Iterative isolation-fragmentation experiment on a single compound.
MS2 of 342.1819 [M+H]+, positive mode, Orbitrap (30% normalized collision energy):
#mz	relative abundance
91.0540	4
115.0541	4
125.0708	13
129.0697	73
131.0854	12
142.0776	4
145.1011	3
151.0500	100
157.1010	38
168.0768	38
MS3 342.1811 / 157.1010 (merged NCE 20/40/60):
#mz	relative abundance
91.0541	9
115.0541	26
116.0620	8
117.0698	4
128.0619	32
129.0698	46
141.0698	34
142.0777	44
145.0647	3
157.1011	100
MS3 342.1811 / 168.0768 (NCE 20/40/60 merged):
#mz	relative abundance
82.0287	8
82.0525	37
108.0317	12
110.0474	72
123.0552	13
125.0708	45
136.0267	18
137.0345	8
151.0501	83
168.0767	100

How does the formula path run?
C19H24N3O3+, minus C7H11N3O3 gives C12H13+
C19H24N3O3+, minus C12H14O gives C7H10N3O2+
Formula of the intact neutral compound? C19H23N3O3. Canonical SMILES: COc1ccc(NC(=O)NC(CC2CCOC2)c2ccccc2)cn1.
